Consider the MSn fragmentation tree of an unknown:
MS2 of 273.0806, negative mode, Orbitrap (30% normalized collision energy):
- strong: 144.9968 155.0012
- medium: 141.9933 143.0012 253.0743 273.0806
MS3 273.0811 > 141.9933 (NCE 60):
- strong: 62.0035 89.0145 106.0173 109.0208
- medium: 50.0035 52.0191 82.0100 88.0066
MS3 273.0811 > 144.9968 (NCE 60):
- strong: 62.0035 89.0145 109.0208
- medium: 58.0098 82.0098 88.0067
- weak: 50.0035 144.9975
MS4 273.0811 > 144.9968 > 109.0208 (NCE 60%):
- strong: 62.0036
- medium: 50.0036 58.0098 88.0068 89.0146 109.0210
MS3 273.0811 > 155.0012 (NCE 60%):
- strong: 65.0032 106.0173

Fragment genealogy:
C12H15ClFN2O2- -(C7H12O2)-> C5H3ClFN2- -(ClH)-> C5H2FN2-
Adduct	[M-H]-
Formula	C12H16ClFN2O2
Smiles	OC1(CCNc2c(F)cncc2Cl)CCOCC1
